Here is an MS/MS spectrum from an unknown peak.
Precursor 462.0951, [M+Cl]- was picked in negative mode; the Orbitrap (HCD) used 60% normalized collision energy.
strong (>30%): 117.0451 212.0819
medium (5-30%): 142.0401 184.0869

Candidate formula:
C21H16F3N5O2
Assigned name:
3-(2-{3-[3-(TRIFLUOROMETHYL)PHENYL]-1,2,4-OXADIAZOL-5-YL}PYRROLIDINE-1-CARBONYL)-1H-INDAZOLE
Annotated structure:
C1CCN(C(=O)c2n[nH]c3ccccc23)C1c1nc(-c2cccc(C(F)(F)F)c2)no1
